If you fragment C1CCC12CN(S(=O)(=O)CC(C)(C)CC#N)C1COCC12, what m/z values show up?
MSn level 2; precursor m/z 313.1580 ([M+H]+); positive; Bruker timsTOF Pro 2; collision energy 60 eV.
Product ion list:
strong (>30%): 77.0397 [C6H5+] 79.0548 [C6H7+] 80.0501 [C5H6N+] 91.0548 [C7H7+] 93.0580 [C6H7N+] 94.0658 [C6H8N+] 95.0862 [C7H11+] 122.0974 [C8H12N+]
medium (5-30%): 78.0353 [C5H4N+] 81.0460 81.0575 [C5H7N+] 82.0665 [C5H8N+] 93.0711 [C7H9+] 95.0743 [C6H9N+] 96.0809 [C6H10N+] 97.0112 106.0664 [C7H8N+] 108.0807 [C7H10N+] 120.0820 [C8H10N+] 124.0767 [C7H10NO+]
CCS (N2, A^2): 165.9
